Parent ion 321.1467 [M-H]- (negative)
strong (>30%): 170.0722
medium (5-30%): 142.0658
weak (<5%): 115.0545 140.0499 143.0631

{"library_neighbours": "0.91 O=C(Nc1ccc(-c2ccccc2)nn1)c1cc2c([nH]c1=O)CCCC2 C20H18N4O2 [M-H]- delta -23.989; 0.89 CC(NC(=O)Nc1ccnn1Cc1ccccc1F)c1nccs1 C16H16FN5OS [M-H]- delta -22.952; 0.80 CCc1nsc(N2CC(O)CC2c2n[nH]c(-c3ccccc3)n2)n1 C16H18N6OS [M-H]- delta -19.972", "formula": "C17H18N6O", "smiles": "O=C(NCCCn1ccnc1)Nc1ccc(-c2ccccc2)nn1", "name": "3-[3-(1H-imidazol-1-yl)propyl]-1-(6-phenylpyridazin-3-yl)urea", "instrument": "Bruker timsTOF Pro 2", "collision_energy": "40 eV", "ccs": "198.2"}
